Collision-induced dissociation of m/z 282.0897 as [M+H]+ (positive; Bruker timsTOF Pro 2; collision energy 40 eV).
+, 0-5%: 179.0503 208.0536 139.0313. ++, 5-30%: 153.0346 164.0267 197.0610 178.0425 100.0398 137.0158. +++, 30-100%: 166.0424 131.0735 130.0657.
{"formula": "C14H16ClNO3", "groups": "lactone; tertiary amine; benzene ring; morpholine; aryl chloride", "smiles": "O1CCC(N2CCOC(c3ccc(Cl)cc3)C2)C1=O"}
